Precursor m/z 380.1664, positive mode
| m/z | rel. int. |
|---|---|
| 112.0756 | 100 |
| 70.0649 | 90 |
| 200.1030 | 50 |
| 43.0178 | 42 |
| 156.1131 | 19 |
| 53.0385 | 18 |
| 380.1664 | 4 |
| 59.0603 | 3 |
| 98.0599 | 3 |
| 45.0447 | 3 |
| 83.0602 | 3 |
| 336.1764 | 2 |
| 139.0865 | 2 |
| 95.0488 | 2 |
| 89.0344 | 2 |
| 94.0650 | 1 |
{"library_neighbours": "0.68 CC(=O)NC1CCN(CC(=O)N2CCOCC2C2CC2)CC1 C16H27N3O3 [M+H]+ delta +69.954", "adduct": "[M+H]+", "formula": "C14H25N3O9", "smiles": "O=C(O)C(N)=NC1CC(N)C(OC2C(O)C(O)C(O)C(O)C2O)OC1C", "name": "Kasuminl", "reported_from": "Streptomyces kasugaensis, Streptomyces celluloflavus", "instrument": "Orbitrap ID-X, MSn scans merged into one pseudo-MS2", "collision_energy": "stepped or merged NCE 15/20/40/60"}
